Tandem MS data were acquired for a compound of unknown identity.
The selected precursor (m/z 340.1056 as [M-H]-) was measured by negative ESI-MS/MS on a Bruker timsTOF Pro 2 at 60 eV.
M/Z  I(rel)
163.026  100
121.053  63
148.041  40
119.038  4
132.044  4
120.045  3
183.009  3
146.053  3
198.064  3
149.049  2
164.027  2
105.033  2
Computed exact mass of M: 341.1124
Any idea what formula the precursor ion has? C16H14N5O4-
Which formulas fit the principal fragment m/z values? 163.026 C6H3N4O2-, 148.041 C8H6NO2-, 132.044 C8H6NO-, 121.053 C5H5N4-, 120.045 C7H6NO-, 119.038 C5H3N4-
Anyone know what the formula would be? C16H15N5O4
Which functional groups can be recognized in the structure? amide; methoxy; benzene ring
Report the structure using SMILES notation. COc1ccc(C)cc1NC(=O)Cn1c(-c2cnccn2)noc1=O
